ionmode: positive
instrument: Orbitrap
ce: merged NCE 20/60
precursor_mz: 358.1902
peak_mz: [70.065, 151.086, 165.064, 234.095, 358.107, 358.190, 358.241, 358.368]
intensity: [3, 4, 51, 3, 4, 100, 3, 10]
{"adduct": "[M+Na]+", "candidate_formulas": "C18H26FN3O2 (+0.2 ppm), C11H26FN9S (-1.8 ppm), C20H30ClNO (-1.8 ppm), C13H26F5N3O (+4.1 ppm), C11H23F2N9O (+4.8 ppm); 11 CHNOPSFCl formulas within 5 ppm", "formula": "C18H26FN3O2", "smiles": "CN(C)C(=O)CCNC(=O)N1CCC(Cc2cccc(F)c2)CC1"}
